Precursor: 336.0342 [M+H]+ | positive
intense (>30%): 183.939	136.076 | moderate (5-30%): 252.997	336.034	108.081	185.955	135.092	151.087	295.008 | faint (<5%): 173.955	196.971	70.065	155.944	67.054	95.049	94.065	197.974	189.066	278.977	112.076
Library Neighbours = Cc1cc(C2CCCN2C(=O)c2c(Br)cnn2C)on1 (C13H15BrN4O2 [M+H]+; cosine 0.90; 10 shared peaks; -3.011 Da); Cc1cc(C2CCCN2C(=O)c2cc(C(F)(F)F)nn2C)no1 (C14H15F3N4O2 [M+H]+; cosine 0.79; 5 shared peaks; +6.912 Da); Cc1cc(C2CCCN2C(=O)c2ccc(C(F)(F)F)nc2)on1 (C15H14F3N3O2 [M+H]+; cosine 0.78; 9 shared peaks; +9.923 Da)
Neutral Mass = 335.0269
Formula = C14H14BrN3O2
Diagnostic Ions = 70.065 = pyrrolinium (proline/pyrrolidine immonium)
Smiles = Cc1cc(C2CCCN2C(=O)c2cncc(Br)c2)on1
Instrument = Orbitrap ID-X
Collision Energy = NCE 30
